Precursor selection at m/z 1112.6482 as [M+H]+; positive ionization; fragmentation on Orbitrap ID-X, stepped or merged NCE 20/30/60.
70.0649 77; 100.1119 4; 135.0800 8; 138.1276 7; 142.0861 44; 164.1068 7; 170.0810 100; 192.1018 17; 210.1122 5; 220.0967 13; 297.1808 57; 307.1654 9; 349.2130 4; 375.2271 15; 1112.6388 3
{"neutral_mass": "1111.6417", "formula": "C57H89N7O15", "fragments": "297.1808 C15H25N2O4+, 170.0810 C8H12NO3+, 70.0649 C4H8N+", "diagnostic_ions": "70.0649 = pyrrolinium (proline/pyrrolidine immonium)", "class": "Peptidomimetics", "name": "Didemnin B", "smiles": "CCC(C)C1NC(=O)C(NC(=O)C(CC(C)C)N(C)C(=O)C2CCCN2C(=O)C(C)O)C(C)OC(=O)C(Cc2ccc(OC)cc2)N(C)C(=O)C2CCCN2C(=O)C(CC(C)C)NC(=O)C(C)C(=O)C(C(C)C)OC(=O)CC1O", "reported_from": "Trididemnum solidum, Trididemnum cyanophorum"}
